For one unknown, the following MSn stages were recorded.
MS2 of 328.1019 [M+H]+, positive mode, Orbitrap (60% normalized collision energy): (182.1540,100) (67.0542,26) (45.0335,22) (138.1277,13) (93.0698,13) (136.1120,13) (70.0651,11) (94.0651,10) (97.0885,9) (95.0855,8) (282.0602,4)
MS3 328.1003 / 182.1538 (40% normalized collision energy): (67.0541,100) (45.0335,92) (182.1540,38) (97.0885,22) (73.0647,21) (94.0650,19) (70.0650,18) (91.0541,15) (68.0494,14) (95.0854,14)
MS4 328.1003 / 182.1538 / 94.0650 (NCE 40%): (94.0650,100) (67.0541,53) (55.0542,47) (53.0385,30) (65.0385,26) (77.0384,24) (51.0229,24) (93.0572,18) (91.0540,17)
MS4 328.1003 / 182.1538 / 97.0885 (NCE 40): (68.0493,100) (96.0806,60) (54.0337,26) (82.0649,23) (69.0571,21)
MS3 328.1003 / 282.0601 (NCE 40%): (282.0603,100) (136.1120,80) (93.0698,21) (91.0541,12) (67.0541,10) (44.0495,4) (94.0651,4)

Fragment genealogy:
C14H23BrN3O+, minus C3H3BrN2 gives C11H20NO+, minus C5H12O gives C6H8N+
C14H23BrN3O+, minus C3H3BrN2 gives C11H20NO+, minus C5H9O gives C6H11N+
C14H23BrN3O+, minus C2H6O gives C12H17BrN3+
formula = C14H22BrN3O
smiles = CCOCCN1C2CCC1CC(n1cc(Br)cn1)C2
